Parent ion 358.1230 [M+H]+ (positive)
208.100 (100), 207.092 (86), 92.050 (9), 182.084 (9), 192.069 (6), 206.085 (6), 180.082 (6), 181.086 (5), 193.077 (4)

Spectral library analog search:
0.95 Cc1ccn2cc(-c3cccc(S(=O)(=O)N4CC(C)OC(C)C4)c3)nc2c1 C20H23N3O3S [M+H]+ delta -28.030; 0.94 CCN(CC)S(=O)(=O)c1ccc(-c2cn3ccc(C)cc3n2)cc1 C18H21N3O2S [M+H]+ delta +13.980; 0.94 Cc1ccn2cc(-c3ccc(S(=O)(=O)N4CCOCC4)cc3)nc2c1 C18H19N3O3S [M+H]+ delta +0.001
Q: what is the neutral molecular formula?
C18H19N3O3S
Structure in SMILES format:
Cc1ccc2nc(-c3cccc(S(=O)(=O)N4CCOCC4)c3)cn2c1
Which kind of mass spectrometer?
Bruker timsTOF Pro 2
CE:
60 eV
Collision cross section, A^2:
191.8
